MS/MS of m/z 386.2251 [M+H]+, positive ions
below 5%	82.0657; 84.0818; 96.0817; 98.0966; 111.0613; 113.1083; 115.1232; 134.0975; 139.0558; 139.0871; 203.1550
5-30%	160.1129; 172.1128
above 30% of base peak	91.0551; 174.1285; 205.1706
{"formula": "C22H28FN3O2", "name": "3-[(1-benzylpyrrolidin-3-yl)methyl]-1-{[3-fluoro-4-(hydroxymethyl)phenyl]methyl}-3-methylurea", "smiles": "CN(CC1CCN(Cc2ccccc2)C1)C(=O)NCc1ccc(CO)c(F)c1", "instrument": "Bruker timsTOF Pro 2", "collision_energy": "40 eV"}
